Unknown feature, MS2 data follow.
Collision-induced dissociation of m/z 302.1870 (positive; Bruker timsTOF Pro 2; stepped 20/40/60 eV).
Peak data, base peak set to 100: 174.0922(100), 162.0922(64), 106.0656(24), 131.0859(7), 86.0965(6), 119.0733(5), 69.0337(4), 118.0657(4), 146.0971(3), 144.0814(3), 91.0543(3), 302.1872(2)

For [M+H]+ the neutral molecule weighs 302.1870 - 1.0073 = 301.1797.
10 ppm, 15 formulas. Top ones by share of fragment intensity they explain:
C10H23N9S 0.0 ppm, 23%
C8H25FN7O2P +1.9 ppm, 85%
C17H23N3O2 +2.3 ppm, 100%
C12H24ClN7 +5.2 ppm, 46%
C10H20FN9O +7.4 ppm, 99%
Since C17H23N3O2 explains more fragment intensity than any rival, it was chosen (+2.3 ppm, RDBE 8).
Product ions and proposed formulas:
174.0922 C11H12NO+, loss of C6H12N2O
162.0922 C10H12NO+, loss of C7H12N2O
131.0859 C10H11+, loss of C7H13N3O2
119.0733 C8H9N+, loss of C9H15N2O2
118.0657 C8H8N+, loss of C9H16N2O2
106.0656 C7H8N+, loss of C10H16N2O2
86.0965 C5H12N+, loss of C12H12N2O2
69.0337 C4H5O+, loss of C13H19N3O
The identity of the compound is O=C(NCc1ccc(N2CCCC2=O)cc1)NC1CCCC1, formula C17H23N3O2.
